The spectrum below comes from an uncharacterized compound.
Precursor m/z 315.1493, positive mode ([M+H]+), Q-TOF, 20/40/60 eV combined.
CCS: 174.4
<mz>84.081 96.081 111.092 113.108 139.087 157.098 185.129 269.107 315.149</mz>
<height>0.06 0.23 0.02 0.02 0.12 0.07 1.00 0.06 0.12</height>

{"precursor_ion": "C13H23N4O3S+", "fragments": "269.107 C11H17N4O2S+, 185.129 C9H17N2O2+, 157.098 C7H13N2O2+, 139.087 C7H11N2O+, 96.081 C6H10N+, 84.081 C5H10N+", "diagnostic_ions": "84.081 = tetrahydropyridinium (piperidine type)", "formula": "C13H22N4O3S", "rdbe": "5", "groups": "tertiary amine, carbamate, piperidine", "name": "ethyl N-{1-[(5-ethoxy-1,3,4-thiadiazol-2-yl)methyl]piperidin-3-yl}carbamate", "smiles": "O=C(NC1CCCN(Cc2nnc(OCC)s2)C1)OCC"}
